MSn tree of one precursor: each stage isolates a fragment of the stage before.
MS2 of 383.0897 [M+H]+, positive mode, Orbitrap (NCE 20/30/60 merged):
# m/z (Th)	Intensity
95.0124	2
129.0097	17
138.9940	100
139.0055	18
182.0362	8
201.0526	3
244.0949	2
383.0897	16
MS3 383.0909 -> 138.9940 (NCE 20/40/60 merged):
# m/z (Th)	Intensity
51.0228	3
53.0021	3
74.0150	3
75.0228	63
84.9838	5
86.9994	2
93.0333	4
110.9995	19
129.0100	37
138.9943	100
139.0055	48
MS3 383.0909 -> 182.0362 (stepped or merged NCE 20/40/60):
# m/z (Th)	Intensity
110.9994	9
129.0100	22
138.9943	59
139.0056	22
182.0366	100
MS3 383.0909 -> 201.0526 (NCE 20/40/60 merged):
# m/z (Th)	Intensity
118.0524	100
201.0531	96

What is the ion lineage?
C19H16ClN4O3+ -(C12H12N4O2)-> C7H4ClO+
C19H16ClN4O3+ -(C10H7N3O2)-> C9H9ClNO+
formula: C19H15ClN4O3
smiles: N#Cc1nc(-c2ccco2)oc1N1CCN(C(=O)c2cccc(Cl)c2)CC1
